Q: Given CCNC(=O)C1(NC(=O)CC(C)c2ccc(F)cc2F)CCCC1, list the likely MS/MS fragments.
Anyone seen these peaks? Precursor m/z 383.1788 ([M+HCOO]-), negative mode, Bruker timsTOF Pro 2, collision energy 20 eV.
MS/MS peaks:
178.0675:8[C10H9FNO-] 317.1675:60[C18H22FN2O2-] 337.1739:100[C18H23F2N2O2-]
Collision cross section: 186.7
